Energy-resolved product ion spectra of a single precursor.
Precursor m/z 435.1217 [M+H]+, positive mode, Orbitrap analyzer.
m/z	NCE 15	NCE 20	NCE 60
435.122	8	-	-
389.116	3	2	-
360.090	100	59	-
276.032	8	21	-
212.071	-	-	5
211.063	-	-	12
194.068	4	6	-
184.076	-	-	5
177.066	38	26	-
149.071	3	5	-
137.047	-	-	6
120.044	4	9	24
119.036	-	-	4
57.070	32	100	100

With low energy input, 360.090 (C18H18NO5S+) is the prominent product ion; with high energy input, 57.070 (C4H9+) is.
Propose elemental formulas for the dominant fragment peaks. 360.090 C18H18NO5S+; 276.032 C13H10NO4S+; 177.066 C9H9N2O2+; 120.044 C7H6NO+; 57.070 C4H9+
Formula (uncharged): C20H22N2O7S
Class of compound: Benzenoids > Benzene and substituted derivatives > Benzoic acids and derivatives
Report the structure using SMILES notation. c1(S(=O)(=O)Nc2ccccc2C(=O)NCC(=O)O)ccc(OC(=O)C(C)(C)C)cc1
What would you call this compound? Sivelestat
